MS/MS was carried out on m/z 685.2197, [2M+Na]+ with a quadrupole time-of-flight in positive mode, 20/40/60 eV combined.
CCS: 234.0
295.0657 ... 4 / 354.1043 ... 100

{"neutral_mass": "331.1144", "formula": "C14H16F3N3O3"}
